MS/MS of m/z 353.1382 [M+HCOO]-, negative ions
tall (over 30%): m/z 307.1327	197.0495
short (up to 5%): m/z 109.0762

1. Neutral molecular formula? C15H21ClN4O
2. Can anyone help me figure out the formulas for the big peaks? 307.1327 C15H20ClN4O-; 109.0762 C6H9N2-
3. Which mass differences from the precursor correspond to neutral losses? CH2O2 (formic acid from the adduct) to 307.1327
4. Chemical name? N-[2-({amino[(1-cyclopropylethyl)amino]methylidene}amino)ethyl]-4-chlorobenzamide
5. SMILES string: c1cc(C(=O)NCCN=C(N)NC(C)C2CC2)ccc1Cl
6. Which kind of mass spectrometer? Bruker timsTOF Pro 2
7. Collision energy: 20 eV
8. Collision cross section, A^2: 187.3
